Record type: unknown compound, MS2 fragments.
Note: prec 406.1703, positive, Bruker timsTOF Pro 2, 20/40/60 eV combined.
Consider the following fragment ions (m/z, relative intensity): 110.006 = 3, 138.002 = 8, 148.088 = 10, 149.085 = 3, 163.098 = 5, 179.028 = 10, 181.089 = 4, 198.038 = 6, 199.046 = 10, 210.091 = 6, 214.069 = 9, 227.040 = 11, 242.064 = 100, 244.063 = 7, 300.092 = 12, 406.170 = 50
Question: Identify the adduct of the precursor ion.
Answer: [M+H]+
Question: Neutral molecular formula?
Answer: C22H23N5OS
Question: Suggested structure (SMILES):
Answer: c1ccc(C(=O)N2CCN(c3ncccn3)CC2)c(Sc2cc(C)ccc2C)n1
